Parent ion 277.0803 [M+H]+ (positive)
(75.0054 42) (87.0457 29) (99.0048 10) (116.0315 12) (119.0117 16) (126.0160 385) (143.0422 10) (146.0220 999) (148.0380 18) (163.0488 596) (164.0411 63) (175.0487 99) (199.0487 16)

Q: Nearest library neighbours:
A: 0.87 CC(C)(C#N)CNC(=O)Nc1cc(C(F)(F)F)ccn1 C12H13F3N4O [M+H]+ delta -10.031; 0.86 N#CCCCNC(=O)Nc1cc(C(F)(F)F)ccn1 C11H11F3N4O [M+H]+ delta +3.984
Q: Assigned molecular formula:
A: C11H11F3N2O3
Q: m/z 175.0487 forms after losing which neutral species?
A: C4H6O3
Q: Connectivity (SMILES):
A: COC(=O)CCC(=O)Nc1cc(C(F)(F)F)ccn1
Q: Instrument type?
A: Bruker timsTOF Pro 2
Q: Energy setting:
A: 60 eV
Q: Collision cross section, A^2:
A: 154.7
